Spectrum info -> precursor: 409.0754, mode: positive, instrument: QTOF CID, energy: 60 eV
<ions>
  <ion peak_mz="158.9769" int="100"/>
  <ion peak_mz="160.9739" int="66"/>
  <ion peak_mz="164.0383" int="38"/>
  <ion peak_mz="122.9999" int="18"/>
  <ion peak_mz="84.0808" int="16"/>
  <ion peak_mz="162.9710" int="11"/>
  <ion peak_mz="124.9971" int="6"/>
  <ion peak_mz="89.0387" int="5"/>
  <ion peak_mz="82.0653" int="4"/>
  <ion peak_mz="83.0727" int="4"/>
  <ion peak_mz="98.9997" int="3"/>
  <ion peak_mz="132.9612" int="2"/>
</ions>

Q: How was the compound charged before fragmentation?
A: [M+H]+
Q: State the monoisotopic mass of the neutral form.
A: 408.0677
Q: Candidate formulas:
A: C16H22Cl2N2O4S (+1.0 ppm), C10H17F5O11 (-2.4 ppm), C16H15ClFN6O2P (+3.6 ppm), C20H14Cl2N6 (+5.9 ppm), C11H9F5N10S (+7.0 ppm); 263 CHNOPSFCl formulas within 10 ppm
Q: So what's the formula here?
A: C16H22Cl2N2O4S
Q: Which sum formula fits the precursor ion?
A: C16H23Cl2N2O4S+
Q: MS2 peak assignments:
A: 164.0383 C5H10NO3S+; 158.9769 C7H5Cl2+; 122.9999 C7H4Cl+
Q: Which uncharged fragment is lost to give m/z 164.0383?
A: C11H13Cl2NO
Q: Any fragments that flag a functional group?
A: 84.0808 = tetrahydropyridinium (piperidine type)
Q: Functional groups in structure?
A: ester, sulfonamide, benzene ring, piperidine, aryl chloride
Q: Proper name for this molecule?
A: ethyl 1-{[(2,3-dichlorophenyl)methyl](methyl)sulfamoyl}piperidine-3-carboxylate
Q: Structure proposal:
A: CCOC(=O)C1CCCN(S(=O)(=O)N(C)Cc2cccc(Cl)c2Cl)C1
